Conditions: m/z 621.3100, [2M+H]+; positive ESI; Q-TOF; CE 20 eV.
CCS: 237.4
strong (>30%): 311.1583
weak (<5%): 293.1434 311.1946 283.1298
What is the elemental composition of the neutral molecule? C13H21F3N2O3.
